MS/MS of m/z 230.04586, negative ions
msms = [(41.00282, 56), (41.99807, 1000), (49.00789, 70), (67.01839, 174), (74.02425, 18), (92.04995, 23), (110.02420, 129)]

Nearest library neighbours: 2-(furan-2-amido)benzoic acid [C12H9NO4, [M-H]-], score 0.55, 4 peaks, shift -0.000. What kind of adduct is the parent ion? [M-H]-. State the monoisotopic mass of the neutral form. 231.0532. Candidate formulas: C12H9NO4 (-0.1 ppm), C5H15ClN3O3P (-3.5 ppm), C7H12F3NO2S (-4.1 ppm); 7 CHNOPSFCl formulas within 5 ppm. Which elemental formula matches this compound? C12H9NO4. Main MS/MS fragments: 110.02420 C5H4NO2-; 67.01839 C4H3O-; 49.00789 C4H-; 41.99807 CNO-. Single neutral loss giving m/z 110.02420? C7H4O2. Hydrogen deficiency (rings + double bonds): 9. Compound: 3-(furan-2-amido)benzoic acid. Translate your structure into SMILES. O=C(O)c1cccc(NC(=O)c2ccco2)c1. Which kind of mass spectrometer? Orbitrap ID-X. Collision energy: 60% (normalized).
